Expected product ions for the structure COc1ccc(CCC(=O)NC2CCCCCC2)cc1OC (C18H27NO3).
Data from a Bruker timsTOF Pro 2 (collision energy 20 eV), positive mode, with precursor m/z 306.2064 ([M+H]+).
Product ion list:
**medium (5–30 %)** 210.1131 [C11H16NO3+] / 97.1019 [C7H13+]
**large (> 30 %)** 306.2070 [C18H28NO3+] / 193.0868 [C11H13O3+] / 151.0764 [C9H11O2+] / 114.1287 [C7H16N+]
